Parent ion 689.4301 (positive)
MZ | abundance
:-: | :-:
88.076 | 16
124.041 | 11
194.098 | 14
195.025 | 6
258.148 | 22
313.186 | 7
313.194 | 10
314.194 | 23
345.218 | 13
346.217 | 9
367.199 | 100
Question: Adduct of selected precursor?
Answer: [2M+H]+
Question: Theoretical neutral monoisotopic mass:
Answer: 344.2100
Question: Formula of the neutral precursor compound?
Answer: C20H28N2O3
Question: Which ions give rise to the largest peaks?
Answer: 258.148 C16H20NO2+, 194.098 C14H12N+, 88.076 C4H10NO+
Question: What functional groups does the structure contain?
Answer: amide; lactam; methoxy; benzene ring; piperidine
Question: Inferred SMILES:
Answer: COCCN1CC(C(=O)N2CCC(Cc3ccccc3)CC2)CC1=O
Question: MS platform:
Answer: Bruker timsTOF Pro 2
Question: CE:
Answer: 60 eV
Question: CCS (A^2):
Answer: 262.4
